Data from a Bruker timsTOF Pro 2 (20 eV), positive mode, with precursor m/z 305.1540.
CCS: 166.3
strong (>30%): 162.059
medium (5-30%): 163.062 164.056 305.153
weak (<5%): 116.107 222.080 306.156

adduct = [M+H]+
formula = C13H24N2O4S
fragments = 162.059 C6H12NO2S+
smiles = CCC1CN(C(=O)C2CCCCN2S(C)(=O)=O)CCO1
name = 2-ethyl-4-(1-methanesulfonylpiperidine-2-carbonyl)morpholine
